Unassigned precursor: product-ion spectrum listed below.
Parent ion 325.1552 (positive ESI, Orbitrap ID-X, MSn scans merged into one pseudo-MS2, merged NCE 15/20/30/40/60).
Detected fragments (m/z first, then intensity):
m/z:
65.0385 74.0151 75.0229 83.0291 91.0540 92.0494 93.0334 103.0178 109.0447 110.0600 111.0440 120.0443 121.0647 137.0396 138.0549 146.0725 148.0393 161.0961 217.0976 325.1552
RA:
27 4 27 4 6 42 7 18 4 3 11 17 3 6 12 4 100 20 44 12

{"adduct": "[M+H]+", "formula": "C19H20N2O3", "smiles": "COc1ccccc1C1CCCN1C(=O)c1cccc(C(N)=O)c1"}
